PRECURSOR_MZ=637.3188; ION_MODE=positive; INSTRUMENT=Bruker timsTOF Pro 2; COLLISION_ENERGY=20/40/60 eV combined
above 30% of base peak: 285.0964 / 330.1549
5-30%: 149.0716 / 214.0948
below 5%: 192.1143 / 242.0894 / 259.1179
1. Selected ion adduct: [2M+Na]+
2. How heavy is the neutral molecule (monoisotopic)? 307.1644
3. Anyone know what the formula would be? C14H21N5O3
4. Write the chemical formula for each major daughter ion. 285.0964 C12H14N4NaO3+, 214.0948 C10H13N3NaO+, 149.0716 C8H9N2O+
5. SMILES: CCNC(=O)NC(=O)CN(C)CC(=O)Nc1cccc(C)n1
